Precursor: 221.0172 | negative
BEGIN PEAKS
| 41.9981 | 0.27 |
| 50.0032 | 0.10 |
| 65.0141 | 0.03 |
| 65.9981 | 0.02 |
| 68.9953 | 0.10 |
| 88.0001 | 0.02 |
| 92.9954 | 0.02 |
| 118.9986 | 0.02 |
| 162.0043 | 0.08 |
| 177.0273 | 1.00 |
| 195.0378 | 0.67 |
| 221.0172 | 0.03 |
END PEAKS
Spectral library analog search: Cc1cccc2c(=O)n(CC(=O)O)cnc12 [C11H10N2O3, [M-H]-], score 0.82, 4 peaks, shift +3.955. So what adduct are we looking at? [M-H]-. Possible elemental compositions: C5H10N4O2S2 (-0.2 ppm), C12H8ClFO (-1.3 ppm), C10H4F2N2O2 (+1.8 ppm), C7H5F3N2O3 (-3.4 ppm), C15H7Cl (+3.8 ppm); 7 CHNOPSFCl formulas within 5 ppm. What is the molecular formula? C7H5F3N2O3. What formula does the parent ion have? C7H4F3N2O3-. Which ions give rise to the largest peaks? 177.0273 C6H4F3N2O-, 162.0043 C5HF3N2O-, 68.9953 CF3-. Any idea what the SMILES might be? COc1ncc(C(=O)O)c(C(F)(F)F)n1. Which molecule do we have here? 2-METHOXY-4-(TRIFLUOROMETHYL)PYRIMIDINE-5-CARBOXYLIC ACID. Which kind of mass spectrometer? Orbitrap ID-X. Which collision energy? NCE 15/20/60 merged.
